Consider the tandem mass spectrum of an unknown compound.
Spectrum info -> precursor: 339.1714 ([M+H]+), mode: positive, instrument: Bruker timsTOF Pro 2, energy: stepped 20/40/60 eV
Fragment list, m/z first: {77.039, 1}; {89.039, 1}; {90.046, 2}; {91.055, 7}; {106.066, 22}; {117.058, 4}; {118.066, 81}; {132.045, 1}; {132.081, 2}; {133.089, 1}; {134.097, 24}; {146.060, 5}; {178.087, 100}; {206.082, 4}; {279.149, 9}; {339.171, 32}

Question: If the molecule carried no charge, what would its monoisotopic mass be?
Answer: 338.1630
Question: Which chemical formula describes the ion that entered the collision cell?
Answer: C20H23N2O3+
Question: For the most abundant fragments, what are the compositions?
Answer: 279.149 C18H19N2O+, 206.082 C11H12NO3+, 178.087 C10H12NO2+, 146.060 C9H8NO+, 134.097 C9H12N+, 118.066 C8H8N+, 106.066 C7H8N+, 91.055 C7H7+
Question: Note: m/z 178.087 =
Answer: C10H12NO2+
Question: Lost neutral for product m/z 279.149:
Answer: C2H4O2
Question: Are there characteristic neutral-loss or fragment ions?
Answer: 91.055 = benzyl/tropylium
Question: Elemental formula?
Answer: C20H22N2O3
Question: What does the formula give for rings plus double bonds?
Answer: 11
Question: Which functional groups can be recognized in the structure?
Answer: ester; amide; methoxy; aniline nitrogen; benzene ring
Question: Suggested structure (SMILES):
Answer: COC(=O)CNc1ccc(CC(=O)N2CCCc3ccccc32)cc1
